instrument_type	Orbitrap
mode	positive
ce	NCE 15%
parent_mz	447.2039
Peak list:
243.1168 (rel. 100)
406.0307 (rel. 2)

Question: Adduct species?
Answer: [M+H]+
Question: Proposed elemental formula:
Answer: C28H25F3N2
Question: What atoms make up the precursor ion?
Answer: C28H26F3N2+
Question: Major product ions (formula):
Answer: 243.1168 C19H15+
Question: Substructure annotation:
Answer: benzene ring, imidazole, trifluoromethyl
Question: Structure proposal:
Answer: Cc1nc(CC2(C(F)(F)F)CC2)cn1C(c1ccccc1)(c1ccccc1)c1ccccc1
